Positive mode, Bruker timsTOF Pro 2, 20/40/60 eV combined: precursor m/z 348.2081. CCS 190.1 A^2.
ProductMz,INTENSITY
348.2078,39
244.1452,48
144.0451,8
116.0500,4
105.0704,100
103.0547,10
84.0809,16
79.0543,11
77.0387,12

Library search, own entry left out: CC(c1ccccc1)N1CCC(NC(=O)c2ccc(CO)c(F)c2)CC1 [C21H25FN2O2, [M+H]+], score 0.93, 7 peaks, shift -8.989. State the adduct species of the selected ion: [M+H]+. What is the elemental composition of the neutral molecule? C22H25N3O. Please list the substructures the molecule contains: amide; tertiary amine; nitrile; benzene ring; piperidine. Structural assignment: CC(c1ccccc1)N1CCC(NC(=O)c2cccc(CC#N)c2)CC1.
